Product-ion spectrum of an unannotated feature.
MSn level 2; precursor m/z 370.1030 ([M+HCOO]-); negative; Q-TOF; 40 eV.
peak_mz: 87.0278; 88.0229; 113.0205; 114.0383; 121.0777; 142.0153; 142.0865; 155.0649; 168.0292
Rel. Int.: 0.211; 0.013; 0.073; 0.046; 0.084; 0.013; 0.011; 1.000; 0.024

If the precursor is [M+HCOO]-, then M = 370.1030 - 44.9982 = 325.1048 Da.
Formula: C15H17F2N3OS, -3.8 ppm, RDBE 8 (one of 58 candidates at 10 ppm).
Main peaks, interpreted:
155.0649 C7H11N2S-, loss of C9H7F2NO3
114.0383 C5H8NS-, loss of C11H10F2N2O3
113.0205 C6H3F2-, loss of C10H15N3O3S
Interpreted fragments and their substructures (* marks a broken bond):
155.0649 *NC(C)c1csc(CC)n1
114.0383 *c1csc(CC)n1
113.0205 *c1cc(F)cc(F)c1
Conclusion: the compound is Fc1cc(F)cc(CNC(=O)NC(C)c2csc(CC)n2)c1, formula C15H17F2N3OS.
